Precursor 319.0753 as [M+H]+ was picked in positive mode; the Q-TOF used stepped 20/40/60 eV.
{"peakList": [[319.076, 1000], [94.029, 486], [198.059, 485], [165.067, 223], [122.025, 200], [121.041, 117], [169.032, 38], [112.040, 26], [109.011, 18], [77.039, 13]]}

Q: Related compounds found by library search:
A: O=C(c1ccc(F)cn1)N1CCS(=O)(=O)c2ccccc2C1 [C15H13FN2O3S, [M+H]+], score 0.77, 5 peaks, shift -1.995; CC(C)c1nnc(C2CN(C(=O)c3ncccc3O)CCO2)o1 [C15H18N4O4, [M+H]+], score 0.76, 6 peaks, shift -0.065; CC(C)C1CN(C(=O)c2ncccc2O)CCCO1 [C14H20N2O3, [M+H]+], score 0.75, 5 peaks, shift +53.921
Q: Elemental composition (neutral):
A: C15H14N2O4S
Q: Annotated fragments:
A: 198.059 C9H12NO2S+, 169.032 C8H9O2S+, 165.067 C8H9N2O2+, 122.025 C6H4NO2+, 121.041 C6H5N2O+, 94.029 C5H4NO+
Q: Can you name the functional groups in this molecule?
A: amide, sulfone, benzene ring, pyridine
Q: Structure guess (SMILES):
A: O=C(c1ncccc1O)N1CCS(=O)(=O)c2ccccc2C1
Q: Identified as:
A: 4-(3-hydroxypyridine-2-carbonyl)-2,3,4,5-tetrahydro-1lambda6,4-benzothiazepine-1,1-dione
